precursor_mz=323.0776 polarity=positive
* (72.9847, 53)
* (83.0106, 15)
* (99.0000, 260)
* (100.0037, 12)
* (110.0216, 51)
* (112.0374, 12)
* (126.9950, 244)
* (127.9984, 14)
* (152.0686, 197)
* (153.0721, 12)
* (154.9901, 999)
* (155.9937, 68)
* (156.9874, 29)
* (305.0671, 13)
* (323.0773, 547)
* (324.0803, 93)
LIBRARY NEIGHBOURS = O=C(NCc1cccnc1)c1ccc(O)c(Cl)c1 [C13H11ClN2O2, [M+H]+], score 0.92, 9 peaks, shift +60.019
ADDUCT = [M+H]+
FORMULA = C13H14ClF3N2O2
PRECURSOR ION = C13H15ClF3N2O2+
FRAGMENTS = 154.9901 C7H4ClO2+, 152.0686 C6H9F3N+, 126.9950 C6H4ClO+
SMILES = O=C(NC1CCN(CC(F)(F)F)C1)c1cc(O)ccc1Cl
INSTRUMENT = Bruker timsTOF Pro 2
COLLISION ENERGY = stepped 20/40/60 eV
CCS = 167.9
